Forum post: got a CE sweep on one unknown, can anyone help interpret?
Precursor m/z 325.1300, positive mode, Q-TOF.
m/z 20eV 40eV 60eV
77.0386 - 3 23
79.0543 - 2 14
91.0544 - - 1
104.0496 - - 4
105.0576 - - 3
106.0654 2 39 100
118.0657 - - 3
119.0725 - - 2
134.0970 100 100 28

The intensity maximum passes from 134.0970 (C9H12N+) at low energy to 106.0654 (C7H8N+) at high energy.
1. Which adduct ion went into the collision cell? [M+H]+
2. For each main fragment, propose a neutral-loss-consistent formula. 134.0970 C9H12N+, 106.0654 C7H8N+, 79.0543 C6H7+, 77.0386 C6H5+
3. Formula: C17H16N4O3
4. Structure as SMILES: o1nc(-c2cccc([N+](=O)[O-])c2)nc1CN(CC)c1ccccc1
5. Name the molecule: N-ethyl-N-{[3-(3-nitrophenyl)-1,2,4-oxadiazol-5-yl]methyl}aniline
